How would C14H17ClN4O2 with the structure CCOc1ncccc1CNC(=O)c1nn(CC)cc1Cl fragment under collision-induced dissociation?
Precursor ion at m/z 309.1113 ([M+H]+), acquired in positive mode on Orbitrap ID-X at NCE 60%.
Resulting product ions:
[53.038]=3
[80.049]=37
[96.044]=5
[108.044]=100
[110.060]=7
[128.985]=5
[136.076]=3
[157.016]=18
[175.027]=13
